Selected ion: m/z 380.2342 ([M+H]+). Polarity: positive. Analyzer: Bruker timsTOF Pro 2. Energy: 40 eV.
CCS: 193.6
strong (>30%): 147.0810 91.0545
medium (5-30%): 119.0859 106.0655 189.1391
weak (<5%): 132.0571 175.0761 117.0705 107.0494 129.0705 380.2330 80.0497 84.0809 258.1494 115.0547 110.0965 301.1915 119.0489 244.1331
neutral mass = 379.2260
candidate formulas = C23H29N3O2 (+2.5 ppm), C12H29N9O5 (-5.9 ppm), C13H33N9S2 (-8.2 ppm), C17H34ClN3O4 (+8.3 ppm); 35 CHNOPSFCl formulas within 10 ppm
formula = C23H29N3O2
precursor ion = C23H30N3O2+
diagnostic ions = 84.0809 = tetrahydropyridinium (piperidine type)
name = 1-(2-methoxyphenyl)-N-{1-[1-(pyridin-4-yl)ethyl]piperidin-4-yl}cyclopropane-1-carboxamide
smiles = c1(OC)ccccc1C1(C(=O)NC2CCN(C(C)c3ccncc3)CC2)CC1
